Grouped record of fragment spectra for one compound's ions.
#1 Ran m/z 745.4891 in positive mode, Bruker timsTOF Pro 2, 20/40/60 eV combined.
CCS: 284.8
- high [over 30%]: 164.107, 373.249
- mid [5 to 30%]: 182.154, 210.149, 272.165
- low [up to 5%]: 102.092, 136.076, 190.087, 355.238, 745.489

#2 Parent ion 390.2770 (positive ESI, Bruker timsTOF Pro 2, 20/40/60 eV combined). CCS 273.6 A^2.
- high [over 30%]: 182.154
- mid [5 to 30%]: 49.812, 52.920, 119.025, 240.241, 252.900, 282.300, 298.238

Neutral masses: 372.2409 from 745.4891 as [2M+H]+; 372.2432 from 390.2770 as [M+NH4]+.
FORMULA: C22H32N2O3
FRAGMENTS: from the [2M+H]+ precursor, 373.249 C22H33N2O3+; 272.165 C17H22NO2+; 210.149 C12H20NO2+; 182.154 C11H20NO+; 164.107 C10H14NO+
NAME: N-[4-(8-hydroxy-4-methyl-1,2,3,4-tetrahydroquinoline-1-carbonyl)cyclohexyl]-2,2-dimethylpropanamide
SMILES: CC1CCN(C(=O)C2CCC(NC(=O)C(C)(C)C)CC2)c2c(O)cccc21
